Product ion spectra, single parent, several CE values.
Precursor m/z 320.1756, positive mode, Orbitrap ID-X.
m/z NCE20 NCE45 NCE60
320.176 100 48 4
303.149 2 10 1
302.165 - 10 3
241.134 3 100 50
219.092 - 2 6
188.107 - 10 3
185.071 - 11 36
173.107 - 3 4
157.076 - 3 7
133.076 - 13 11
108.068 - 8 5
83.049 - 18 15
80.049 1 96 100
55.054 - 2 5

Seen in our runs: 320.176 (C20H22N3O+) tops the low-energy scan, 80.049 (C5H6N+) tops the high-energy scan.
1. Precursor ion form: [M+H]+
2. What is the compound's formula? C20H21N3O
3. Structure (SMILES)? CC1(C)CC(=O)C2=C(C1)Nc1ccccc1NC2c1ccccn1
